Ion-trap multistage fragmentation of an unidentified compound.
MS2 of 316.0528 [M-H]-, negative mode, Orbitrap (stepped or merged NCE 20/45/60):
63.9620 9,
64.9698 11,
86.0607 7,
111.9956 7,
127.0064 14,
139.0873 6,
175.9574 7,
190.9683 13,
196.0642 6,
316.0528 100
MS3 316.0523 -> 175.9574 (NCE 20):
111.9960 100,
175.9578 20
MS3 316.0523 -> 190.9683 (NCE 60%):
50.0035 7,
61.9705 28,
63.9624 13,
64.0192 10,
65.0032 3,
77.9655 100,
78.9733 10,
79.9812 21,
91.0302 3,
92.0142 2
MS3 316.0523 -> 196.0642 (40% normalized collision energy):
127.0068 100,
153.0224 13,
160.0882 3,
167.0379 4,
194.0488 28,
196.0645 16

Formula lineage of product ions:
C12H15ClN3O3S- -(C7H12N2O)-> C5H3ClNO2S-
C12H15ClN3O3S- -(C7H11NO)-> C5H4ClN2O2S-
{"formula": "C12H16ClN3O3S", "smiles": "CCC(=O)N1CCC(NS(=O)(=O)c2cncc(Cl)c2)C1", "name": "5-chloro-N-(1-propanoylpyrrolidin-3-yl)pyridine-3-sulfonamide"}
